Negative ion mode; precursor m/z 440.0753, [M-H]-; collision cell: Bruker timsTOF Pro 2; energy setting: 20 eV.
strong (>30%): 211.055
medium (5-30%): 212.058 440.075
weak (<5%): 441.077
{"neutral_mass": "441.0817", "candidate_formulas": "C21H19N3O4S2 (+2.0 ppm), C13H29ClNO7PS2 (+3.2 ppm), C14H20FN3O10S (-6.3 ppm), C17H12F5N7S (+7.0 ppm); 285 CHNOPSFCl formulas within 10 ppm", "formula": "C21H19N3O4S2", "fragments": "211.055 C9H11N2O2S-", "groups": "amide; sulfonamide; benzene ring; thiophene", "smiles": "CNS(=O)(=O)c1ccc2c(c1)N(C(=O)c1ccccc1NC(=O)c1cccs1)CC2"}
